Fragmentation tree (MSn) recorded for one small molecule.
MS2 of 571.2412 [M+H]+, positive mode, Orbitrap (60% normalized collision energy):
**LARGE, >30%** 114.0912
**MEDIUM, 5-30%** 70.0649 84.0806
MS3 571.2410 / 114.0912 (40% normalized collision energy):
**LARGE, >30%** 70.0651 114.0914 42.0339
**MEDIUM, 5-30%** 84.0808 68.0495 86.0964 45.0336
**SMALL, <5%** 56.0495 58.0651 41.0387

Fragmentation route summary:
C29H31N8O5+, minus C23H19N7O4 gives C6H12NO+
{"formula": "C29H30N8O5", "smiles": "CCn1c(-c2nonc2N)nc2cnc(Oc3cccc(NC(=O)c4ccc(OCCN5CCOCC5)cc4)c3)cc21"}
